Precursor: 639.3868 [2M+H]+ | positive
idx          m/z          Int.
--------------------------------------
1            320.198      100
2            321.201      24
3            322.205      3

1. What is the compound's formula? C17H25N3O3
2. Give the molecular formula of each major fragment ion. 320.198 C17H26N3O3+
3. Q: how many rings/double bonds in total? 7
4. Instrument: Bruker timsTOF Pro 2
5. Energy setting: 20 eV
6. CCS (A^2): 263.7
